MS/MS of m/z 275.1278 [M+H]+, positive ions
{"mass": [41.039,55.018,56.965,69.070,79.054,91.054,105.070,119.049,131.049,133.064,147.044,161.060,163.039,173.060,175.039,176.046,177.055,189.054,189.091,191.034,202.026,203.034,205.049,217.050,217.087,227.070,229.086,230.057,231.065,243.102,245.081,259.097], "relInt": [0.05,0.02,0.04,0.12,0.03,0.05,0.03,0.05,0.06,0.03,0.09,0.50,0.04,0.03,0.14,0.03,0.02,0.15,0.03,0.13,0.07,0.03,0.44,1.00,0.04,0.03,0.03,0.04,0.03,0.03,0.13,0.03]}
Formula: C16H18O4
Np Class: Shikimates and Phenylpropanoids > Coumarins
Smiles: COc1cc2oc(=O)ccc2c(OC)c1CC=C(C)C
Name: Toddaculin
Instrument: Orbitrap ID-X
Collision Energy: NCE 60%
